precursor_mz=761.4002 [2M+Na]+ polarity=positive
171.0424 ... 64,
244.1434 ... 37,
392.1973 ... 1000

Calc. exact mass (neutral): 369.2052. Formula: C21H27N3O3. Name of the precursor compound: 2-[(3aS,6aS)-3a-[3-(propan-2-yl)-1,2,4-oxadiazol-5-yl]-octahydrocyclopenta[c]pyrrole-2-carbonyl]-4-ethylphenol. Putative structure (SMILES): C1CC2CN(C(=O)c3cc(CC)ccc3O)CC2(c2nc(C(C)C)no2)C1. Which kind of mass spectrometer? Bruker timsTOF Pro 2. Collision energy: 20/40/60 eV combined. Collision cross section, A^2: 281.0.
